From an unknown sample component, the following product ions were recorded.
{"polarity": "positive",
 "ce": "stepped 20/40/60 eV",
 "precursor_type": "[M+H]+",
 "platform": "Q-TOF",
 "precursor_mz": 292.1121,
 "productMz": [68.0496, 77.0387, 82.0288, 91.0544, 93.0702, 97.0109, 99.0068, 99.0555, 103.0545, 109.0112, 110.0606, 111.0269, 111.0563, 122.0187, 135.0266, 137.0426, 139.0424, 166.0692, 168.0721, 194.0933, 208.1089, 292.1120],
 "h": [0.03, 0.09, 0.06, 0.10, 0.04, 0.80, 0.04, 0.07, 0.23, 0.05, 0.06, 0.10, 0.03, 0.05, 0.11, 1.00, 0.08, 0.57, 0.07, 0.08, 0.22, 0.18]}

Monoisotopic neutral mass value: 291.1041
Q: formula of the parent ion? C14H18N3O2S+
Main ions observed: 166.0692 C9H12NS+; 137.0426 C8H9S+; 97.0109 C5H5S+
What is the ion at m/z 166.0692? C9H12NS+
What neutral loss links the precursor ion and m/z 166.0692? C5H6N2O2
Molecular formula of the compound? C14H17N3O2S
Sum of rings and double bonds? 8
Groups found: amide, tertiary amine, pyrrolidine, thiophene
Top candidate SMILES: Cc1cc(NC(=O)CN2CCCC2c2cccs2)on1
